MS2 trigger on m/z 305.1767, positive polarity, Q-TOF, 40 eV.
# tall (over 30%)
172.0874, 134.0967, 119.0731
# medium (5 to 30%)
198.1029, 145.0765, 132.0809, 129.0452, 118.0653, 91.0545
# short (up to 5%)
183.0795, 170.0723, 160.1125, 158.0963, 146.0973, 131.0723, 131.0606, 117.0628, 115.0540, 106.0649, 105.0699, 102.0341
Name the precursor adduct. [M+H]+
Possible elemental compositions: C19H20N4 (+2.1 ppm), C9H18F2N10 (+3.4 ppm), C10H23F3N4O3 (-9.2 ppm); 21 CHNOPSFCl formulas within 10 ppm
Identify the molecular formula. C19H20N4
What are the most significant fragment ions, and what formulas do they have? 172.0874 C10H10N3+; 134.0967 C9H12N+; 119.0731 C8H9N+
Suggested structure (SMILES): Cc1cccc(N2CCN(c3cnc4ccccc4n3)CC2)c1
